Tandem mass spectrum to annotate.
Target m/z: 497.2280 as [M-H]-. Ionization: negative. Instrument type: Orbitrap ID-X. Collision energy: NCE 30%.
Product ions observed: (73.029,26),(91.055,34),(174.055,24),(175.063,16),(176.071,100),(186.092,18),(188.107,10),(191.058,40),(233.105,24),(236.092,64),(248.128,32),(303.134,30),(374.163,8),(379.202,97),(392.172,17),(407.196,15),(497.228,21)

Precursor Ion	C27H33N2O7-
Fragments	379.202 C23H27N2O3-, 303.134 C16H19N2O4-, 248.128 C14H18NO3-, 236.092 C12H14NO4-, 191.058 C10H9NO3-, 176.071 C10H10NO2-, 91.055 C7H7-, 73.029 C3H5O2-
Formula	C27H34N2O7
Name	Moexipril
Smiles	CCOC(=O)C(CCc1ccccc1)NC(C)C(=O)N1Cc2cc(OC)c(OC)cc2CC1C(=O)O
